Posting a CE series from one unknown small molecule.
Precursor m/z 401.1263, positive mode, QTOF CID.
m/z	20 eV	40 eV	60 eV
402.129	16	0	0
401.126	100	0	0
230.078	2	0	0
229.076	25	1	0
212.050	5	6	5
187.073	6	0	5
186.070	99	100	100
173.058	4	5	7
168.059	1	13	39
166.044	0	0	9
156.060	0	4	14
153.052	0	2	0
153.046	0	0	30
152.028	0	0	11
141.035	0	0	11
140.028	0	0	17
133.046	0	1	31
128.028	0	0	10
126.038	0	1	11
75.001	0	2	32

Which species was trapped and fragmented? [M+H]+. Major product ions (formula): 168.059 C7H10N3S+; 140.028 C5H6N3S+; 128.028 C4H6N3S+. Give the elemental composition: C17H19F3N4O2S. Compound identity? 3-[5-(oxan-4-yl)-1,3,4-thiadiazol-2-yl]-1-{1-[3-(trifluoromethyl)phenyl]ethyl}urea. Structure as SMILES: C1(c2nnc(NC(=O)NC(C)c3cccc(C(F)(F)F)c3)s2)CCOCC1.
